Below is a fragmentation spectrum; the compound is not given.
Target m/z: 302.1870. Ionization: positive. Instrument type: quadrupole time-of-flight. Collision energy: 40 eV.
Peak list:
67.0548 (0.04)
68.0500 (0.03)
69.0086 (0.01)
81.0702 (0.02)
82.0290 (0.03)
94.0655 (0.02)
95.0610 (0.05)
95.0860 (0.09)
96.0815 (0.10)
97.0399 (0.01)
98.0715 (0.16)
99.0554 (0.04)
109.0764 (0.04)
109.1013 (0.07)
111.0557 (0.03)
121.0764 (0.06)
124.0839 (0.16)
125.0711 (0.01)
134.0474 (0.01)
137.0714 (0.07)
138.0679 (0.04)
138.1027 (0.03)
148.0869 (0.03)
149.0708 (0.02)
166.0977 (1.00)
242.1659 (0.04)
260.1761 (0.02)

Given [M+H]+, one obtains M = 302.1870 - 1.0073 = 301.1797 Da.
Q: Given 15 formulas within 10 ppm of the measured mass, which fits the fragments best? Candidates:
C14H24FN3O3 -1.5 ppm, 90%
C17H23N3O2 +2.3 ppm, 93%
C10H20FN9O +7.4 ppm, 91%
C14H27N3O2S -8.9 ppm, 88%
Candidate C17H23N3O2 preferred (+2.3 ppm, RDBE 8); candidates such as C10H20FN9O achieve the same coverage only with more heteroatom kinds.
Assign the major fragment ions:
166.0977 C8H12N3O+, loss of C9H12O
137.0714 C7H9N2O+, loss of C10H15NO
109.1013 C8H13+, loss of C9H11N3O2
96.0815 C6H10N+, loss of C11H14N2O2
95.0860 C7H11+, loss of C10H13N3O2
Observed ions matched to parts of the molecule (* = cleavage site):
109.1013 *CC1CC2CCC1C2
95.0860 *C1CC2CCC1C2
Identity: 4-[5-({bicyclo[2.2.1]heptan-2-yl}methyl)-1,2,4-oxadiazol-3-yl]-1-cyclopropylpyrrolidin-2-one, C17H23N3O2, structure O=C1CC(c2noc(CC3CC4CCC3C4)n2)CN1C1CC1.
